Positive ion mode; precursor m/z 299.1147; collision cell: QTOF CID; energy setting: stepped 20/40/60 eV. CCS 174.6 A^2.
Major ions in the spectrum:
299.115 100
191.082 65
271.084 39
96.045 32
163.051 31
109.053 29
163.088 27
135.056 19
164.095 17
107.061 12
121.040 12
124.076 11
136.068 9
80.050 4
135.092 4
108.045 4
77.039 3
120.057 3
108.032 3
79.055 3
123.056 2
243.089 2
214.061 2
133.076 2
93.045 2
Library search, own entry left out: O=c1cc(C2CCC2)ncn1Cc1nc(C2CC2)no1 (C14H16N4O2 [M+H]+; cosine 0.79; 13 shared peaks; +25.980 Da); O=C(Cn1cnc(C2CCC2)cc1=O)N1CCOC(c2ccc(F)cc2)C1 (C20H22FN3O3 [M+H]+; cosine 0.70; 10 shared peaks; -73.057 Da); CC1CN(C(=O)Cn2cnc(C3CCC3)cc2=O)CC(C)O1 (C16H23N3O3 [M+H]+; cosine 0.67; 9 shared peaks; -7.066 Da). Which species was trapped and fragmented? [M+H]+. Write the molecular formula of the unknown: C15H14N4O3. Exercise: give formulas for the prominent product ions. 271.084 C13H11N4O3+, 164.095 C9H12N2O+, 163.088 C9H11N2O+, 135.056 C7H7N2O+, 107.061 C6H7N2+. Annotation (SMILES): O=c1cc(C2CCC2)ncn1Cc1nc(-c2ccco2)no1.
